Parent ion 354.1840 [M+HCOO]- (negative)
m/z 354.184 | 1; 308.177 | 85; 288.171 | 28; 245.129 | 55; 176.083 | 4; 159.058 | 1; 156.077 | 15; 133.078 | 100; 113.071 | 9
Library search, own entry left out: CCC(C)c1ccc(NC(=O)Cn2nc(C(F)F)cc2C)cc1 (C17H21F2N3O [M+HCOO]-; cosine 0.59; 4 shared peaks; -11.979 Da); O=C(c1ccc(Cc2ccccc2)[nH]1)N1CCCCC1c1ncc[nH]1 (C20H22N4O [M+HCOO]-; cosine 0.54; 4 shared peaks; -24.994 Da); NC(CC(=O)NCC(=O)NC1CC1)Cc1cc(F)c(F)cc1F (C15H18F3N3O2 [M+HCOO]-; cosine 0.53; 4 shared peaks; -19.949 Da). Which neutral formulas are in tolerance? C18H28ClNO (-0.5 ppm), C16H24FN3O2 (+1.8 ppm), C14H29FNO3P (-3.6 ppm); 15 CHNOPSFCl formulas within 10 ppm. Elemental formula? C16H24FN3O2. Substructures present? amide, urea, benzene ring. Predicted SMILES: Cc1cccc(C(C)CNC(=O)NC(C)C(=O)NCCF)c1. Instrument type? Bruker timsTOF Pro 2. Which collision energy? 20 eV. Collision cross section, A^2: 198.9.
